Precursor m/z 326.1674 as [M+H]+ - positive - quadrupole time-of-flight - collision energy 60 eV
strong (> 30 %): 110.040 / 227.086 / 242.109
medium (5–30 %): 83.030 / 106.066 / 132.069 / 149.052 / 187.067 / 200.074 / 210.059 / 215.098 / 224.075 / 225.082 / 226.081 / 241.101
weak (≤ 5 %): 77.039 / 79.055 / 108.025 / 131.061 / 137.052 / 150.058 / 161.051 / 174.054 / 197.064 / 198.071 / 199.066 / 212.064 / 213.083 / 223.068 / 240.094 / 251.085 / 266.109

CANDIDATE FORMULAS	C19H20FN3O (+3.3 ppm), C12H28N3O3PS (+3.8 ppm), C9H18F3N9O (+4.6 ppm), C12H17F2N9 (+8.1 ppm), C18H28ClNS (-9.1 ppm); 29 CHNOPSFCl formulas within 10 ppm
FORMULA	C19H20FN3O
PRECURSOR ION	C19H21FN3O+
SMILES	CC(=O)Nc1c(C)cccc1-c1nc2ccc(F)cc2n1C(C)C
NAME	N-{2-[6-fluoro-1-(propan-2-yl)-1H-1,3-benzodiazol-2-yl]-6-methylphenyl}acetamide
